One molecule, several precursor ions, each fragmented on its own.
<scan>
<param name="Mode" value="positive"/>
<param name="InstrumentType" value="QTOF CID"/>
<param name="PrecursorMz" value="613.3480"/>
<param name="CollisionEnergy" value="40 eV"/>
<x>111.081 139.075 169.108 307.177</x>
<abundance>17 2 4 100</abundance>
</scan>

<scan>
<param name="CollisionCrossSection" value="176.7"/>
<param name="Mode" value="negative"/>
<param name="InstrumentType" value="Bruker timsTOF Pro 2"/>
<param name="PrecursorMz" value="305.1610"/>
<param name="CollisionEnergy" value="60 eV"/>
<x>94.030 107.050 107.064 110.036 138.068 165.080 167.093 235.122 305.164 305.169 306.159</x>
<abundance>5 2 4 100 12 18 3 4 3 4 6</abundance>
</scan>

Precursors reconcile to 306.1704 from 613.3480 as [2M+H]+, 306.1683 from 305.1610 as [M-H]-.
Suggest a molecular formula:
C15H22N4O3
Formula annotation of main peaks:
from the [2M+H]+ precursor, 307.177 C15H23N4O3+; 169.108 C7H13N4O+; 111.081 C7H11O+
Translate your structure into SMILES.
CC1(C(=O)N2CCCC(c3nc(=O)[nH][nH]3)C2)CC2CCC1O2
